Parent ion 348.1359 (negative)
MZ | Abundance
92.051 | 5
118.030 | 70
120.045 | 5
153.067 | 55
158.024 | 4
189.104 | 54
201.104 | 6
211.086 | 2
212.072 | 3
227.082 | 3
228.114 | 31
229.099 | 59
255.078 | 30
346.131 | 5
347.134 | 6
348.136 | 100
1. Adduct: [M-H]-
2. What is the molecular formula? C20H19N3O3
3. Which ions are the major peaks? 229.099 C13H13N2O2-; 153.067 C7H9N2O2-; 118.030 C7H4NO-
4. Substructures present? amide, benzene ring, pyrrolidine
5. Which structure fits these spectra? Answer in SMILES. O=C(Nc1ccccc1)C1CCCN1C(=O)Cc1noc2ccccc12
6. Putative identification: 1-[2-(1,2-benzoxazol-3-yl)acetyl]-N-phenylpyrrolidine-2-carboxamide
7. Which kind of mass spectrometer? Bruker timsTOF Pro 2
8. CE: 20 eV
9. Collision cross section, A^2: 183.1
